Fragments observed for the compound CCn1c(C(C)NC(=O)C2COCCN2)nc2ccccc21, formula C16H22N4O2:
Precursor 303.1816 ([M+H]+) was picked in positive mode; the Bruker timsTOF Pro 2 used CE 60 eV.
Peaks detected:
145.0762: 1.00 / 92.0499: 0.33 / 173.1076: 0.24 / 86.0606: 0.21 / 158.0838: 0.17 / 119.0606: 0.14 / 157.0764: 0.10 / 132.0686: 0.09 / 147.0920: 0.05 / 144.0683: 0.04 / 143.0611: 0.04 / 131.0604: 0.03
